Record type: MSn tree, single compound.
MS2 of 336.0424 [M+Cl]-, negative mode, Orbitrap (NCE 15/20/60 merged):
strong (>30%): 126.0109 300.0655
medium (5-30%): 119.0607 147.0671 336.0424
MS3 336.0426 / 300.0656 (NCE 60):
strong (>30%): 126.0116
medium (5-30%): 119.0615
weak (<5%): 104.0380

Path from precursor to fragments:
C14H12Cl2N5O-, minus ClH gives C14H11ClN5O-
1. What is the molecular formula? C14H12ClN5O
2. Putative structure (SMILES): Cn1nnc2cc(NC(=O)Nc3ccc(Cl)cc3)ccc21
